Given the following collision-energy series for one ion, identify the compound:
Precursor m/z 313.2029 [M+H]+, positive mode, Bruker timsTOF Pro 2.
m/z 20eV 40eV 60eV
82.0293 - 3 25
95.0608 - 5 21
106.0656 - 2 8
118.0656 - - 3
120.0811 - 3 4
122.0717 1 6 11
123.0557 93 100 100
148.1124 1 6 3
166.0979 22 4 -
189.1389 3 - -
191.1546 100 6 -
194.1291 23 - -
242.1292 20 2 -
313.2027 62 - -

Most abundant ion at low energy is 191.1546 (C12H19N2+); at high energy it is 123.0557 (C6H7N2O+).
Write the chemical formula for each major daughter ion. 242.1292 C14H16N3O+; 194.1291 C10H16N3O+; 191.1546 C12H19N2+; 166.0979 C8H12N3O+; 123.0557 C6H7N2O+; 122.0717 C6H8N3+; 95.0608 C5H7N2+; 82.0293 C4H4NO+
Candidate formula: C18H24N4O
Report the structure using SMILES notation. CCC1CN(c2ccccc2)CCN1C(=O)c1nc(C)[nH]c1C
